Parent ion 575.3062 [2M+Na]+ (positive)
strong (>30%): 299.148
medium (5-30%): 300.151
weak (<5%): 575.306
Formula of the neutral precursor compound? C14H20N4O2
Instrument: Bruker timsTOF Pro 2
Energy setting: 20 eV
Collision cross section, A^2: 245.5
